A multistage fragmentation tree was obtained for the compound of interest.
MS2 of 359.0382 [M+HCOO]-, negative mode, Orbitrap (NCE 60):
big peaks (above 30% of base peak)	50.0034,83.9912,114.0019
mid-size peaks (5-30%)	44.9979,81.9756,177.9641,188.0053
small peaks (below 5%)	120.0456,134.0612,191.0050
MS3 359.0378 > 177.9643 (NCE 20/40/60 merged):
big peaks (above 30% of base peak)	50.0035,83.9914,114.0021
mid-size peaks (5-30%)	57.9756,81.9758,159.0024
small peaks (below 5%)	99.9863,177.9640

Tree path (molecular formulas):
C13H15N2O6S2- -(C9H11NO3)-> C4H4NO3S2-
Question: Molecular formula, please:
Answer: C12H14N2O4S2
Question: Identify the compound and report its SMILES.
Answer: CCN(c1cccc(O)c1)S(=O)(=O)c1csnc1OC
